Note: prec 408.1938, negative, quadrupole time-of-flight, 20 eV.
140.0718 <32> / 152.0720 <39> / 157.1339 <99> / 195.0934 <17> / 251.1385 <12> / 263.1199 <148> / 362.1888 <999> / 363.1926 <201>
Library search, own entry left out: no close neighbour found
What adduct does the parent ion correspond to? [M+HCOO]-
Formulas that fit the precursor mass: C19H26FN3O3 (-0.6 ppm), C14H27ClFN7O (+1.7 ppm), C21H30ClNO2 (-2.5 ppm), C15H22FN9O (+6.8 ppm); 42 CHNOPSFCl formulas within 10 ppm
MolecularFormula: C19H26FN3O3
Product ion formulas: 362.1888 C19H25FN3O3-; 263.1199 C14H16FN2O2-; 157.1339 C8H17N2O-
Can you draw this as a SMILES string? CCN(CC(=O)NC(C)(C)C)C(=O)C1CC(=O)N(c2ccccc2F)C1
